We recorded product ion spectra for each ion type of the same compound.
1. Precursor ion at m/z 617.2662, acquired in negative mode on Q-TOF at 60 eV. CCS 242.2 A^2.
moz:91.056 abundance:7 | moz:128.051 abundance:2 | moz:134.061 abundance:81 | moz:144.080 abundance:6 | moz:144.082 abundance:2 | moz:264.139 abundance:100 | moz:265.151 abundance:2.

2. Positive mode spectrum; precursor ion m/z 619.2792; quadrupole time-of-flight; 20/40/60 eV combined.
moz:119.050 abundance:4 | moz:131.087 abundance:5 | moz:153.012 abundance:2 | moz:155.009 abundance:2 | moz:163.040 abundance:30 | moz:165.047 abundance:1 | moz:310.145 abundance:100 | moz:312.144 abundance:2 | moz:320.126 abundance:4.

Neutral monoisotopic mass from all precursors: 309.1367 from 617.2662 as [2M-H]-; 309.1360 from 619.2792 as [2M+H]+.
Question: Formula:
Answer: C19H19NO3
Question: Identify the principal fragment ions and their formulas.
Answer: from the [2M+H]+ precursor, 310.145 C19H20NO3+, 163.040 C9H7O3+, 131.087 C10H11+, 119.050 C8H7O+
Question: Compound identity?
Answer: 2-[3-(3-methyl-1,2,3,4-tetrahydroisoquinoline-2-carbonyl)phenyl]acetic acid
Question: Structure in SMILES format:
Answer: CC1Cc2ccccc2CN1C(=O)c1cccc(CC(=O)O)c1
